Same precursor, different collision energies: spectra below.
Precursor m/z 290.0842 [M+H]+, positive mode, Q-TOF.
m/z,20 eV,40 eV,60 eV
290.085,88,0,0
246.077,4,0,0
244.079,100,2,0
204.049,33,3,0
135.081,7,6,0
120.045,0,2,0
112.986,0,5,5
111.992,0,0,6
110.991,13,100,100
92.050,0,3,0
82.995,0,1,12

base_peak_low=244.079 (C14H14NOS+); base_peak_high=110.991 (C5H3OS+)
Q: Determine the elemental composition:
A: C15H15NO3S
Q: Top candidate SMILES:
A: CC(C)(C(=O)O)c1ccc(NC(=O)c2cccs2)cc1
